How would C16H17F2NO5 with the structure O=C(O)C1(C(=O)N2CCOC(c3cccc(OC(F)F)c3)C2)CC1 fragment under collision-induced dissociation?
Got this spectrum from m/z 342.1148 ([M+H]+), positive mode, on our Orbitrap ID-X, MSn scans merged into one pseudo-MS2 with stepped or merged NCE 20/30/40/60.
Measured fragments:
Major at m/z 230.099 [C11H14F2NO2+] 212.088 [C11H12F2NO+] 113.023 [C5H5O3+] 95.013 [C5H3O2+] 342.114 [C16H18F2NO5+].
Moderate at m/z 91.054 [C7H7+] 190.086 [C11H12NO2+] 53.002 [C3HO+] 157.049 [C7H9O4+] 131.034 324.104 [C16H16F2NO4+] 117.057 302.103 [C16H16NO5+] 72.044 [C3H6NO+] 162.091 [C10H12NO+] 145.065 [C10H9O+].
